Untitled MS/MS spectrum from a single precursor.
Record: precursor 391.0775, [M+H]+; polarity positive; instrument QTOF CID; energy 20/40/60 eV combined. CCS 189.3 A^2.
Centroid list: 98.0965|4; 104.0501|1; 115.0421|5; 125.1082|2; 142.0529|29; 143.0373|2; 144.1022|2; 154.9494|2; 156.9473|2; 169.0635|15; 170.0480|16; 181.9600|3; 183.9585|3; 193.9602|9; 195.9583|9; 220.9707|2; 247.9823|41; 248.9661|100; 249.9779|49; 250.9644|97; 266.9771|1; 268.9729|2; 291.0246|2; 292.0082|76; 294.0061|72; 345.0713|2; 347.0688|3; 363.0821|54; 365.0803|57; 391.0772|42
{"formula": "C17H19BrN4O2", "groups": "amide, lactam, benzene ring, piperazine, imidazole, aryl bromide", "smiles": "CC(C)C1C(=O)NCCN1C(=O)c1cn(-c2ccc(Br)cc2)cn1"}
